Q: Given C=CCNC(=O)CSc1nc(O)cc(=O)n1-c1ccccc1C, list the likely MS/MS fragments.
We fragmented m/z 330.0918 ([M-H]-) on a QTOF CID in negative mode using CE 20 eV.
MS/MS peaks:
pic 130.0331 / 56.7 [C5H8NOS-]
pic 131.0613 / 100.0
pic 155.0288 / 27.0
pic 157.0770 / 2.2 [C10H9N2-]
pic 201.0675 / 58.8 [C11H9N2O2-]
pic 205.0442 / 3.3 [C10H9N2OS-]
pic 247.0553 / 15.7 [C12H11N2O2S-]
pic 256.1094 / 8.7
pic 286.1025 / 4.8 [C15H16N3OS-]
pic 330.0932 / 22.6 [C16H16N3O3S-]
Collision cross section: 177.1
